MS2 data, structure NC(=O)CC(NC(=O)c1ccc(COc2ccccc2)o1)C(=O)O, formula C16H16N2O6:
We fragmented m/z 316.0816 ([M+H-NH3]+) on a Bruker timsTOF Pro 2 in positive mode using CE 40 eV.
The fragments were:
80.0257 = 28; 95.0493 = 7; 97.0262 = 9; 108.0208 = 100; 115.0551 = 22; 117.0706 = 34; 122.0601 = 31; 124.0402 = 82; 128.0633 = 19; 129.0716 = 19; 136.0404 = 5; 145.0652 = 67; 150.0548 = 12; 173.0611 = 46; 180.0291 = 14; 201.0552 = 14
Collision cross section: 172.1
